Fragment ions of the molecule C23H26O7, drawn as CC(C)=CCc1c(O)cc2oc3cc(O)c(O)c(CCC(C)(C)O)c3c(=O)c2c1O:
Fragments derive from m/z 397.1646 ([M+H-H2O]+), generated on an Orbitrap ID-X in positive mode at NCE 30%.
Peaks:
mass/charge	INTENSITY	annotation
285.0396	387	C15H9O6+
323.0903	21	C19H15O5+
341.1018	1000	C19H17O6+
397.1626	23	C23H25O6+
